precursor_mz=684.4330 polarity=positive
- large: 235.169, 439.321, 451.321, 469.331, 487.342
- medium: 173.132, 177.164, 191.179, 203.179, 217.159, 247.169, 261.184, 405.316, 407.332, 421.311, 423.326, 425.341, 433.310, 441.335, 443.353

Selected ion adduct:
[M+NH4]+
Which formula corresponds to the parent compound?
C36H58O11
Best-matching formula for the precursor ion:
C36H62NO11+
What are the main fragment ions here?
487.342 C30H47O5+, 469.331 C30H45O4+, 451.321 C30H43O3+
Compound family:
Prenol lipids / Terpene glycosides
From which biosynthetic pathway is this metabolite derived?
Terpenoids > Triterpenoids
Give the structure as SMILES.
CC1(C)CCC2(C(=O)O)CCC3(C)C(=CCC4C5(C)CC(O)C(OC6OC(CO)C(O)C(O)C6O)C(C)(CO)C5C(O)CC43C)C2C1
Compound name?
3-(Hexopyranosyloxy)-2,6,23-trihydroxyolean-12-en-28-oic acid
Common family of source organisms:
Sapotaceae
Instrument:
Orbitrap ID-X
Collision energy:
NCE 15
